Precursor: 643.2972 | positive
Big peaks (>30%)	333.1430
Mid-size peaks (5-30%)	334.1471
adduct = [2M+Na]+
formula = C15H22N2O5
instrument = Bruker timsTOF Pro 2
collision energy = 20 eV
ccs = 258.1
